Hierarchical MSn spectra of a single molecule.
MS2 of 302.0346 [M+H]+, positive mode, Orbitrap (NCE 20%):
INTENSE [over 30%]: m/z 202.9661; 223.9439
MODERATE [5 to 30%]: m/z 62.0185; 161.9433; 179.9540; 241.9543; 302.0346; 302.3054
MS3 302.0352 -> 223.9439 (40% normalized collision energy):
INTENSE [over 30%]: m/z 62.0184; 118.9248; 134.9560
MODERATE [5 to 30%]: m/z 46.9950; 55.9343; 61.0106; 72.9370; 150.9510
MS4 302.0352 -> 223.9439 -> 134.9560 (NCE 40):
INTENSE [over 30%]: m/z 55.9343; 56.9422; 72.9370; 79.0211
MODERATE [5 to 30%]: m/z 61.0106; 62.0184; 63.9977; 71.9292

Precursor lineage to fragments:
C13H14Cl2NO3+ -(C3H12NO)-> C10H2Cl2O2+
{"formula": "C13H13Cl2NO3", "smiles": "COc1cc(Cl)c(Cl)cc1C(=O)N1C2COCC1C2"}
